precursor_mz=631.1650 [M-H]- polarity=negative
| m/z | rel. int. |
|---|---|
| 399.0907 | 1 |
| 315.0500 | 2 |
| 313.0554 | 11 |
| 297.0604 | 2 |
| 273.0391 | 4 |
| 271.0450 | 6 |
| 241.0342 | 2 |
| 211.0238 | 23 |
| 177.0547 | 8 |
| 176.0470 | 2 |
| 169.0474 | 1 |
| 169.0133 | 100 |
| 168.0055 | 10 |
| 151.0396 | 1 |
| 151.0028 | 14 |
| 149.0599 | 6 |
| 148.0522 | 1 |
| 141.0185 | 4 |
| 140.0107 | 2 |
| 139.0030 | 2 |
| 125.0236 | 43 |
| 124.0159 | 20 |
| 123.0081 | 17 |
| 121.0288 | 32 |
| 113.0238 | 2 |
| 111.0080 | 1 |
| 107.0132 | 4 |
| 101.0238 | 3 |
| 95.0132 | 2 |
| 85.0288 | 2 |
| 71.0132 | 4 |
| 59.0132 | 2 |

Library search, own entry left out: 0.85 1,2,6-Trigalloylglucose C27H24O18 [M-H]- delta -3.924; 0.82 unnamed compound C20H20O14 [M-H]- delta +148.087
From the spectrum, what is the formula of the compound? C30H32O15
Write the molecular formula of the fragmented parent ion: C30H31O15-
Which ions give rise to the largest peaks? 313.0554 C13H13O9-, 211.0238 C9H7O6-, 169.0133 C7H5O5-, 151.0028 C7H3O4-, 125.0236 C6H5O3-, 124.0159 C6H4O3-, 123.0081 C6H3O3-, 121.0288 C7H5O2-
Which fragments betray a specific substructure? 169.0133 = gallate
What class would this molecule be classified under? Lipids and lipid-like molecules / Prenol lipids
Metabolite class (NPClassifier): Terpenoids > Monoterpenoids
Top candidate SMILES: c1(O)cc(C(=O)OCC2OC(OC34CC5C6(O)CC3(C)OC(O6)C54COC(=O)c3ccccc3)C(O)C(O)C2O)cc(O)c1O
What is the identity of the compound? galloylpaeoniflorin
Which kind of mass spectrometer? Orbitrap ID-X
Energy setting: NCE 60%
